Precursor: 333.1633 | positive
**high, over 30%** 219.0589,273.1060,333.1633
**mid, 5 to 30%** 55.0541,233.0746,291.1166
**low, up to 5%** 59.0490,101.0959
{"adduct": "[M+H]+", "formula": "C18H24N2O2S", "smiles": "c1ccc2nc(SCC3CC3)n(CCCOC(C)C)c(=O)c2c1", "instrument": "Orbitrap ID-X", "collision_energy": "20% (normalized)"}
